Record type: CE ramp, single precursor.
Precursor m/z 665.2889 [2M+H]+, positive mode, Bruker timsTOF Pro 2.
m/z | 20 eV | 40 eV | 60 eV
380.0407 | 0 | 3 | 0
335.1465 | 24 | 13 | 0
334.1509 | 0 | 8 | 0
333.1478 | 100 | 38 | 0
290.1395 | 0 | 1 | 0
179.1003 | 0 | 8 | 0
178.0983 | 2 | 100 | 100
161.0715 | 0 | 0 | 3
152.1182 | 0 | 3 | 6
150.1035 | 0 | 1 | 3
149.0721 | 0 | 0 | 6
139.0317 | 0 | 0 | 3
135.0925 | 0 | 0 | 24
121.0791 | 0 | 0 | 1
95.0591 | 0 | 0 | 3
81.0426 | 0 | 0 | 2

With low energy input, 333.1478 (C17H22ClN4O+) is the prominent product ion; with high energy input, 178.0983 (C9H12N3O+) is.
- What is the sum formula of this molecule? C17H21ClN4O
- Identify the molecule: N-[(5-chloro-2-methylphenyl)methyl]-4-(1H-pyrazol-5-yl)piperidine-1-carboxamide
- Connectivity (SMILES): Cc1ccc(Cl)cc1CNC(=O)N1CCC(c2ccn[nH]2)CC1
